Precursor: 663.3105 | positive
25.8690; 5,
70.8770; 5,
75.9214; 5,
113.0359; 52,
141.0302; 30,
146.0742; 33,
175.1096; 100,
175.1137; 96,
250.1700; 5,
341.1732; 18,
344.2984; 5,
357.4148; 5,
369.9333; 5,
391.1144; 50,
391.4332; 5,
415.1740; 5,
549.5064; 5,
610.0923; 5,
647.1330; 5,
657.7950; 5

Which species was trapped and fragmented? [2M+H]+
neutral_monoisotopic_mass: 331.1532
Write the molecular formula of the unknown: C17H21N3O4
Can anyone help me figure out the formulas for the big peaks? 141.0302 C5H5N2O3+; 113.0359 C4H5N2O2+
What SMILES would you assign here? c1ccc(OC)cc1C1CC(C)CN1C(=O)Cn1nc(C)oc1=O
MS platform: Bruker timsTOF Pro 2
Energy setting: 60 eV
CCS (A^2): 241.3
